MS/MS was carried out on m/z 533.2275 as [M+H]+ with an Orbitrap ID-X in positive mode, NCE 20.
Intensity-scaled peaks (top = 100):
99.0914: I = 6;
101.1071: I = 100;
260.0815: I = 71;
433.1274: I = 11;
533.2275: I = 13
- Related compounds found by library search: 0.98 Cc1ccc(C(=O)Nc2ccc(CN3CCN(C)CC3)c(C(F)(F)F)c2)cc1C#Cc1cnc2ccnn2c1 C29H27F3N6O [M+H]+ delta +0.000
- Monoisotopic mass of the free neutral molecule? 532.2198
- Which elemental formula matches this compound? C29H27F3N6O
- Peak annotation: 433.1274 C24H16F3N4O+, 260.0815 C16H10N3O+, 101.1071 C5H13N2+
- Deduced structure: Cc1ccc(C(=O)Nc2ccc(CN3CCN(C)CC3)c(C(F)(F)F)c2)cc1C#Cc1cnc2cccnn12
- Identified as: Ponatinib
